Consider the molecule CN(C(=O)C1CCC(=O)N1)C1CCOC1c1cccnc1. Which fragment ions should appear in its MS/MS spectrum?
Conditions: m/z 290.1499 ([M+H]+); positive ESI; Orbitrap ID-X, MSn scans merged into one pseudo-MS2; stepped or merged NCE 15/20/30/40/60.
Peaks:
mz,intensity,formula
84.0441,26,C4H6NO+
92.0492,7,C6H6N+
120.0806,7,C8H10N+
130.0650,6,C9H8N+
145.0282,6,
148.0755,20,C9H10NO+
179.1179,6,C10H15N2O+
290.1500,100,C15H20N3O3+
